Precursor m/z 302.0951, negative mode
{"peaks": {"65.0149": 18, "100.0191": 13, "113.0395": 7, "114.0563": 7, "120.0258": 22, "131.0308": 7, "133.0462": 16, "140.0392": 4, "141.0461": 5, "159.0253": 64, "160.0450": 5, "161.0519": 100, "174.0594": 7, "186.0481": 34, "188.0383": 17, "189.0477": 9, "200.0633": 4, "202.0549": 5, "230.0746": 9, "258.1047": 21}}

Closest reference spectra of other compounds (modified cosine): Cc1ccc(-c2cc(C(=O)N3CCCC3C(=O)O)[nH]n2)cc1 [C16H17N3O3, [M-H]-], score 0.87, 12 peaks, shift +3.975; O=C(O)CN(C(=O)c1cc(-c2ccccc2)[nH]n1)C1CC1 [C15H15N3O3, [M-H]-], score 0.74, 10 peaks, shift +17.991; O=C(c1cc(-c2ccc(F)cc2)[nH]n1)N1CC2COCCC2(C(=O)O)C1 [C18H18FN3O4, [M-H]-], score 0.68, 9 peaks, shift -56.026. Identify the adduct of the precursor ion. [M-H]-. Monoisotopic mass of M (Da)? 303.1019. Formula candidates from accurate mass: C15H14FN3O3 (+1.5 ppm), C12H15F2N3O4 (-2.3 ppm), C10H15ClFN7O (+4.3 ppm), C13H11F2N7 (-6.7 ppm); 47 CHNOPSFCl formulas within 10 ppm. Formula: C15H14FN3O3. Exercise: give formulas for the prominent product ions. 258.1047 C14H13FN3O-; 186.0481 C10H5FN3-; 161.0519 C9H6FN2-. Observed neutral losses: CO2 (carbon dioxide) to 258.1047. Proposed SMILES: O=C(O)C1CCCN1C(=O)c1cc(-c2ccc(F)cc2)[nH]n1. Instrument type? Bruker timsTOF Pro 2. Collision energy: 60 eV. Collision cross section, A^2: 170.2.
